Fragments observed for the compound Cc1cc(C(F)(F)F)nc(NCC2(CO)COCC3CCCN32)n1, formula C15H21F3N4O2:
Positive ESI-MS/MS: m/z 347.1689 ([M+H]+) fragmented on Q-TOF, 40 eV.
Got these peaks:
**s >30%** 84.0813 [C5H10N+], 98.0969 [C6H12N+], 114.0918 [C6H12NO+], 140.1074 [C8H14NO+], 152.1072 [C9H14NO+], 170.1179 [C9H16NO2+]
**m 5-30%** 70.0659 [C4H8N+], 96.0814 [C6H10N+], 112.0762 [C6H10NO+], 112.1126 [C7H14N+], 122.0970 [C8H12N+], 190.0590 [C7H7F3N3+], 216.0747 [C9H9F3N3+], 228.0747 [C10H9F3N3+], 230.0900 [C10H11F3N3+], 246.0853 [C10H11F3N3O+]
**w <5%** 94.0660, 100.0761 [C5H10NO+], 124.1123 [C8H14N+], 156.1023 [C8H14NO2+]
